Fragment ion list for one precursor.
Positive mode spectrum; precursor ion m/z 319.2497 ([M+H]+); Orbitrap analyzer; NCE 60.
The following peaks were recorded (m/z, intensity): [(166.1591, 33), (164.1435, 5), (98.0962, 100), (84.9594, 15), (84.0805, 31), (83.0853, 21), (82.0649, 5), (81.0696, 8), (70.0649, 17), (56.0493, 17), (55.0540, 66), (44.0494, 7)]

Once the [M+H]+ adduct is accounted for, M = 319.2497 - 1.0073 = 318.2424 Da.
5 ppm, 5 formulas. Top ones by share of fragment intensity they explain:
C18H30N4O +1.5 ppm, 95%
C15H31FN4O2 -2.1 ppm, 94%
C18H38S2 +2.9 ppm, 27%
C16H35N2O2P -3.7 ppm, 94%
C17H35ClN2O -4.3 ppm, 79%
Fragment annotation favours C18H30N4O, with a +1.5 ppm error and RDBE of 6.
Fragments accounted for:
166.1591 C11H20N+, loss of C7H11N3O
98.0962 C6H12N+, loss of C12H19N3O
84.0805 C5H10N+, loss of C13H21N3O; tetrahydropyridinium (piperidine type)
83.0853 C6H11+, loss of C12H20N4O
70.0649 C4H8N+, loss of C14H23N3O
56.0493 C3H6N+, loss of C15H25N3O
55.0540 C4H7+, loss of C14H24N4O
Substructures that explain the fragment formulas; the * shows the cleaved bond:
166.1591 *C1CCN(CC2CCCC2)CC1
84.0805 *C1CCN(*)CC1
83.0853 *CC1CCCC1
55.0540 *CCCC*
Formula C18H30N4O - structure COCc1nc(C)cc(NC2CCN(CC3CCCC3)CC2)n1.
